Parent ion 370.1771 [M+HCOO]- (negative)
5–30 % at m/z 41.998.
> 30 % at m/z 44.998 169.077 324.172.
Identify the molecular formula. C19H23N3O2
Molecular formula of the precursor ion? C20H24N3O4-
Which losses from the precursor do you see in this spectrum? CH2O2 (formic acid from the adduct) to 324.172
Any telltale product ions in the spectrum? 41.998 = cyanate
Unsaturation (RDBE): 10
Can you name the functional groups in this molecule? amide; alcohol; benzene ring; pyrimidine
What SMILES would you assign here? Cc1nc(-c2ccccc2)ncc1C(=O)NC1CCC(CO)CC1
MS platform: Orbitrap ID-X
CE: merged NCE 15/20/60
